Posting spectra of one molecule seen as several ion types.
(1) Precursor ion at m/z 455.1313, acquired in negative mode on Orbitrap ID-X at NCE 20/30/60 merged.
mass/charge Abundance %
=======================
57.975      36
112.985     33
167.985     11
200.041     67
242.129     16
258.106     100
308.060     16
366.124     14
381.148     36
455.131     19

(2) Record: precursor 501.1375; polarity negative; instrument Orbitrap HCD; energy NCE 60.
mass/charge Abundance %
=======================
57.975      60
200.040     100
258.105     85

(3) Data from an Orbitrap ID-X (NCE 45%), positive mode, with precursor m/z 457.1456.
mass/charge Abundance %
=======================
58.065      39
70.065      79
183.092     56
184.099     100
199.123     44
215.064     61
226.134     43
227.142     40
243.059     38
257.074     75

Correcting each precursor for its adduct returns 456.1386 from 455.1313 as [M-H]-, 456.1393 from 501.1375 as [M+HCOO]-, 456.1383 from 457.1456 as [M+H]+.
Empirical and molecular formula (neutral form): C23H25ClN4O2S
Label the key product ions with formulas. from the [M+HCOO]- precursor, 57.975 CNS-
Tentative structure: COc1ccc(NC(=O)CSC2=NC3(CCN(C)CC3)N=C2c2ccccc2)cc1Cl
